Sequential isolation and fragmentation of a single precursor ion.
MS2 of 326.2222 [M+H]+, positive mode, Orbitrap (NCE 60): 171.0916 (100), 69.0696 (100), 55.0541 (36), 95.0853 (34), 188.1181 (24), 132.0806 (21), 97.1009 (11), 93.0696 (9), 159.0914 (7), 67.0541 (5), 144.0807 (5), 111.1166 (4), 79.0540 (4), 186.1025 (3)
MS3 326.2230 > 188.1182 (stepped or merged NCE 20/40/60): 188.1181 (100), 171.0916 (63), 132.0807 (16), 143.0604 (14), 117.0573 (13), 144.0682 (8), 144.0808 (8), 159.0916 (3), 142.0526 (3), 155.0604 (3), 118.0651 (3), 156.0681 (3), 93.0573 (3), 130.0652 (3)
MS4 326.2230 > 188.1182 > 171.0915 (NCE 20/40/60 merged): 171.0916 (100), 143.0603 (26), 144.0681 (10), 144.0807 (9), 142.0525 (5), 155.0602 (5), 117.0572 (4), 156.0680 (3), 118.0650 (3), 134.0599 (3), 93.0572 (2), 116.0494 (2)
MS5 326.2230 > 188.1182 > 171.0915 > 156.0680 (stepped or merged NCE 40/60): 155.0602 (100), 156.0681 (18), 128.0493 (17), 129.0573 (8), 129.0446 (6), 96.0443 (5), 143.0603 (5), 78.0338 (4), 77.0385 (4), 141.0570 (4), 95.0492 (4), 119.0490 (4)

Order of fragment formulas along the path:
C20H28N3O+ -(C9H14O)-> C11H14N3+ -(H3N)-> C11H11N2+ -(CH3)-> C10H8N2+
Q: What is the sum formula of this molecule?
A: C20H27N3O
Q: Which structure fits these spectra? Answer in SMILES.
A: CC1CCCCC1CC(=O)N1CCC(C#N)(c2ccccn2)CC1
